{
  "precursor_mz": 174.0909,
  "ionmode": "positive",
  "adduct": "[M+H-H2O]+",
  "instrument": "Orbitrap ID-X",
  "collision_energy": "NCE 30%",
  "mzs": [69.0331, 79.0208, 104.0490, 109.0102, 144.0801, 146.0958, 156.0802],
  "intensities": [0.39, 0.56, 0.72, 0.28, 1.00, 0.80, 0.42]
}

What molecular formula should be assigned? C11H13NO2
What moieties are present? carboxylic acid, aniline nitrogen, benzene ring, pyrrolidine
Propose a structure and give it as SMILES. O=C(O)C1CCN(c2ccccc2)C1
Assigned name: 1-Phenylpyrrolidine-3-carboxylic acid
